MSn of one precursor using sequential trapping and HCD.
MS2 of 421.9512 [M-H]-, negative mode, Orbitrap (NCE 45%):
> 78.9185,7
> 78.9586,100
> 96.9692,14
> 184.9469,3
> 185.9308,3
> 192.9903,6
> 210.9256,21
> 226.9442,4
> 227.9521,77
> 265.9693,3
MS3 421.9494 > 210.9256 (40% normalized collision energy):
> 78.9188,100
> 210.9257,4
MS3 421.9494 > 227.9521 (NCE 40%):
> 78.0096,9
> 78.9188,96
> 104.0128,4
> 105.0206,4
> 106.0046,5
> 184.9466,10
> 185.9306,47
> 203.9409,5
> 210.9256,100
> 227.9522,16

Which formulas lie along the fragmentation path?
C10H10BrN5O7P- -(C5H10NO6P)-> C5BrN4O-
C10H10BrN5O7P- -(C5H7O6P)-> C5H3BrN5O-
Top-ranked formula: C10H11BrN5O7P
Predicted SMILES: Nc1nc(=O)c2nc(Br)n(C3OC4COP(=O)(O)OC4C3O)c2[nH]1
